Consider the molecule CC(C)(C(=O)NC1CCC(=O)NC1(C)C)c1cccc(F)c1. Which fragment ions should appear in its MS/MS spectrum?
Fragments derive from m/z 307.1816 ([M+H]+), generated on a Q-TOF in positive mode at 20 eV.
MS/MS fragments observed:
84.0811	2	C5H10N+
109.0452	2	C7H6F+
125.1075	32	C7H13N2+
126.0917	76	C7H12NO+
127.0754	3
137.0763	63	C9H10F+
143.1183	35	C7H15N2O+
182.0979	4	C10H13FNO+
289.1704	3	C17H22FN2O+
290.1557	9	C17H21FNO2+
307.1822	100	C17H24FN2O2+
CCS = 173.0
